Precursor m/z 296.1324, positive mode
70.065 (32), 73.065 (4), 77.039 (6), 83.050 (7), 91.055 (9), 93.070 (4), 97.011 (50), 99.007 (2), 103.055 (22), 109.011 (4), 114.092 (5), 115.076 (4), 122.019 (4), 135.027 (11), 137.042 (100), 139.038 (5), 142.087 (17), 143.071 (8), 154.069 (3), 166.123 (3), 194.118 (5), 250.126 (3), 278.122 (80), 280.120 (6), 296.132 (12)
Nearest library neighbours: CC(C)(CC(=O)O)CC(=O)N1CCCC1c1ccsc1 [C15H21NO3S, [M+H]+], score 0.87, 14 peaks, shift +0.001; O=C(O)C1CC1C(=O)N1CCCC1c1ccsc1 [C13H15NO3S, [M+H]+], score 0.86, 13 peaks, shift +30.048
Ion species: [M+H]+
Which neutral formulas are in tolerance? C15H21NO3S (+3.1 ppm), C12H19F2NO5 (+6.8 ppm), C10H19F2N5OS (-9.2 ppm), C12H17N5O4 (-9.9 ppm); 21 CHNOPSFCl formulas within 10 ppm
What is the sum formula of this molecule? C15H21NO3S
MS2 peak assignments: 278.122 C15H20NO2S+; 137.042 C8H9S+; 97.011 C5H5S+
What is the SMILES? CC(C)(CC(=O)O)CC(=O)N1CCCC1c1cccs1
Which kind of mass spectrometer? Bruker timsTOF Pro 2
Collision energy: stepped 20/40/60 eV
Collision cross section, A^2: 163.7
